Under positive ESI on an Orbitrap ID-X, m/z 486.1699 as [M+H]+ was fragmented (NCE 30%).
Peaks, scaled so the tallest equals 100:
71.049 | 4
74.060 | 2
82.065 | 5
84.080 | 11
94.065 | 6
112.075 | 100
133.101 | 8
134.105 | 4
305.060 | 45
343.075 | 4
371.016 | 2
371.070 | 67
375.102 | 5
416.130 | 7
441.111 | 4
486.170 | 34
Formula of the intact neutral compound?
C24H25ClFN5O3
Report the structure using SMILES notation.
CN(C)CC=CC(=O)Nc1cc2c(Nc3ccc(F)c(Cl)c3)ncnc2cc1OC1CCOC1
Which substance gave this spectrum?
Afatinib
